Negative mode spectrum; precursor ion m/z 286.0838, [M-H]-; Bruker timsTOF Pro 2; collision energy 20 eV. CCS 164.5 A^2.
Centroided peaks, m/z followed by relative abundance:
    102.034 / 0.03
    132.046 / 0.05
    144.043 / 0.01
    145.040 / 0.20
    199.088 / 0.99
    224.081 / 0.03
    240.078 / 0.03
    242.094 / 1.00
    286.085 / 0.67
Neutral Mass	287.0906
Precursor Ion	C14H12N3O4-
Fragments	242.094 C13H12N3O2-, 145.040 C8H5N2O-
Neutral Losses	CO2 (carbon dioxide) to 242.094
Formula	C14H13N3O4
Rdbe	10
Groups	carboxylic acid, amide, benzene ring, pyrrolidine
Smiles	O=C(O)C1CCCN1C(=O)c1n[nH]c(=O)c2ccccc12
